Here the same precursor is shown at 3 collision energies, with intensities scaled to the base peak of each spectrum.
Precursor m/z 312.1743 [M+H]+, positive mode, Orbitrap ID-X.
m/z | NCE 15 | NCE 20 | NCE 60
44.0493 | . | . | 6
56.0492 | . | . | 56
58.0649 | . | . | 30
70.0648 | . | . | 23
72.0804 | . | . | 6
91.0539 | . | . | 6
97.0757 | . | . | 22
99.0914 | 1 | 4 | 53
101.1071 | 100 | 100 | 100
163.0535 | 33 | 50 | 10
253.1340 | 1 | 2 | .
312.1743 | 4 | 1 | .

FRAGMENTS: 163.0535 C5H11N2O2S+; 101.1071 C5H13N2+; 99.0914 C5H11N2+; 97.0757 C5H9N2+; 70.0648 C4H8N+; 58.0649 C3H8N+; 56.0492 C3H6N+
FORMULA: C15H25N3O2S
SMILES: C(C)C(CNS(=O)(=O)N1CCN(C)CC1)c1ccccc1
